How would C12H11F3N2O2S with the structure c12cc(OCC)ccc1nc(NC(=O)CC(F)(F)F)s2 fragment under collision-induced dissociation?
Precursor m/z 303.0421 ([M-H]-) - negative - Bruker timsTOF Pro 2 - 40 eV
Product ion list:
idx	m/e	rel. int.
1	162.997	11
2	164.005	100
3	188.989	8
4	190.992	18
5	205.995	14
6	213.983	9
7	233.990	53
8	234.998	19
